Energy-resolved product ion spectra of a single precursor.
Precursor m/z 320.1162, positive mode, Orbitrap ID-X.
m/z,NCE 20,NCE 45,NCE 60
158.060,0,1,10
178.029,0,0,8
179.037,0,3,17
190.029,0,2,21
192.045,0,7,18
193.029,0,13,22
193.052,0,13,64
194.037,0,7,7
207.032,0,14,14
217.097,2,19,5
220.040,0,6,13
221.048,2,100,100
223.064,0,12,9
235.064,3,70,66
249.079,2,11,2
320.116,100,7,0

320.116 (C16H19ClN3O2+) rules the low-energy spectrum, and 221.048 (C11H10ClN2O+) rules the high-energy one.
Q: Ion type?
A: [M+H]+
Q: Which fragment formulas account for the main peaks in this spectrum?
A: 235.064 C12H12ClN2O+, 223.064 C11H12ClN2O+, 221.048 C11H10ClN2O+, 207.032 C10H8ClN2O+, 193.052 C10H10ClN2+, 179.037 C9H8ClN2+, 158.060 C10H8NO+
Q: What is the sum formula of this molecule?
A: C16H18ClN3O2
Q: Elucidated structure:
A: COc1ccc2ncc(Cl)c(N(C)CC(=O)NC3CC3)c2c1
